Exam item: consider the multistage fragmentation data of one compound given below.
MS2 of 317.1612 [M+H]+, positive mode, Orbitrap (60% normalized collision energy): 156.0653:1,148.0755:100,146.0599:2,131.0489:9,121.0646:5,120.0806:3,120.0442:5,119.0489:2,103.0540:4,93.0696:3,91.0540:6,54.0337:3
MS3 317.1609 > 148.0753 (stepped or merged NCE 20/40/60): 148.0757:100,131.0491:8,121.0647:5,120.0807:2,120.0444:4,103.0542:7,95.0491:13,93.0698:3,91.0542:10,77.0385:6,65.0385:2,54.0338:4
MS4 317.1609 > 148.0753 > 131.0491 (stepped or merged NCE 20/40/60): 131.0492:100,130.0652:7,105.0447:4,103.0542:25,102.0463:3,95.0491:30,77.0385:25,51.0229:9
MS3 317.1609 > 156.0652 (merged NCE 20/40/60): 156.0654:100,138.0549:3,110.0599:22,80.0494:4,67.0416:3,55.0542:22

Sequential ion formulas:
C16H21N4O3+ -(C7H11N3O2)-> C9H10NO+ -(H3N)-> C9H7O+
Q: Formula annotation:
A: C16H20N4O3
Q: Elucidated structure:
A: COCCn1cc(NC(=O)C2NCCOc3ccccc32)cn1
